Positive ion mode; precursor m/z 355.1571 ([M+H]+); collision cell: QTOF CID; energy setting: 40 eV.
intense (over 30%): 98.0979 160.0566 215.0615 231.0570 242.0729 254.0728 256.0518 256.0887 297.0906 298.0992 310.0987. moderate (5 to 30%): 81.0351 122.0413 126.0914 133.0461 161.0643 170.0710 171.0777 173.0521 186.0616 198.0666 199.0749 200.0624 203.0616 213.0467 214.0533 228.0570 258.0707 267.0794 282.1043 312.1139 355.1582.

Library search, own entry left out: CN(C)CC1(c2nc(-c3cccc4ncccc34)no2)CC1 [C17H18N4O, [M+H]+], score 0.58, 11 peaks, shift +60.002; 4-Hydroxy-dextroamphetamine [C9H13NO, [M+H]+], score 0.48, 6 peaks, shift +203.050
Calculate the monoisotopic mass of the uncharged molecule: 354.1492
Which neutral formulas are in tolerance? C18H26O5S (-0.8 ppm), C10H21F2N8O2P (+1.4 ppm), C19H19FN4O2 (+1.7 ppm), C22H18N4O (+5.0 ppm), C17H27N2O2PS (-9.2 ppm); 69 CHNOPSFCl formulas within 10 ppm
Candidate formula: C19H19FN4O2
Which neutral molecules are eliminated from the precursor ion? C2H7N (dimethylamine or ethylamine) to 310.0987
Structural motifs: tertiary amine, benzene ring, pyridine, aryl fluoride
Can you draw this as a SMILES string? CN(C)CC1(c2nc(-c3ccc(Oc4ccc(F)cc4)nc3)no2)CC1
